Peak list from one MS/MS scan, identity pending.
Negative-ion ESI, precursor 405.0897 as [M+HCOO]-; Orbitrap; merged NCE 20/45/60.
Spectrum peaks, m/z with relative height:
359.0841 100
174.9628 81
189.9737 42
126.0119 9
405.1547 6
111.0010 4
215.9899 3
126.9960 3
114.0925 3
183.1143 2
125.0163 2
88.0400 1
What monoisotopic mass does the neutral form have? 360.0911
Give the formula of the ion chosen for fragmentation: C16H22ClN2O6S-
Assign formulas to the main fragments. 359.0841 C15H20ClN2O4S-, 189.9737 C6H5ClNO2S-, 174.9628 C6H4ClO2S-
Give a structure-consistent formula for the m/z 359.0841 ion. C15H20ClN2O4S-
What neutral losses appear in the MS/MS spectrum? CH2O2 (formic acid from the adduct) to 359.0841
Proposed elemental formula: C15H21ClN2O4S
Degrees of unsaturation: 6
List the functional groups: amide; alcohol; sulfonamide; benzene ring; aryl chloride
Top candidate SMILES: CC(NS(=O)(=O)c1ccc(Cl)cc1)C(=O)NCC1(O)CCCC1
